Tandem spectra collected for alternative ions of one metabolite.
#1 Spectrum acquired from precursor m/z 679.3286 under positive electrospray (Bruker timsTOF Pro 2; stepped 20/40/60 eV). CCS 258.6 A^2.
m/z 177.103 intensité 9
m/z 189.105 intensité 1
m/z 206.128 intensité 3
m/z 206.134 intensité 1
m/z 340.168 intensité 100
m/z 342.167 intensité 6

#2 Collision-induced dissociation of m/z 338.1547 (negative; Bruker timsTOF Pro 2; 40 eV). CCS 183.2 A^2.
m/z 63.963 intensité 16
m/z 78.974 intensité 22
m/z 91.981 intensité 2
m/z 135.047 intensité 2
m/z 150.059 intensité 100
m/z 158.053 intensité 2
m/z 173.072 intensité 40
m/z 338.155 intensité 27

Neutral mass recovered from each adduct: 339.1607 from 679.3286 as [2M+H]+, 339.1620 from 338.1547 as [M-H]-.
Question: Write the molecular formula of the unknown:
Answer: C16H25N3O3S
Question: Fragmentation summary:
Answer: from the [2M+H]+ precursor, 340.168 C16H26N3O3S+, 177.103 C10H13N2O+
Question: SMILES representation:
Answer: c1(C2C(CNS(=O)(=O)CC(C)(C)C)CC(=O)N2C)cccnc1
